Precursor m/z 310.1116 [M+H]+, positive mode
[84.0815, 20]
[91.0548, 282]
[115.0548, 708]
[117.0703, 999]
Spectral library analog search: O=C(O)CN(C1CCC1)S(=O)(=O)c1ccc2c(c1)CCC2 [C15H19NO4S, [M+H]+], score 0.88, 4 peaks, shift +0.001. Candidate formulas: C7H19Cl2F2N7 (-1.2 ppm), C15H19NO4S (+2.7 ppm), C12H17F2NO6 (+6.2 ppm), C8H16FN7O3S (+7.7 ppm); 42 CHNOPSFCl formulas within 10 ppm. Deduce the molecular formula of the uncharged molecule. C15H19NO4S. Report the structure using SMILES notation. CC1CCC(C(=O)O)N1S(=O)(=O)C1CC1c1ccccc1. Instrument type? Bruker timsTOF Pro 2. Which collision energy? 40 eV. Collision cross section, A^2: 166.1.
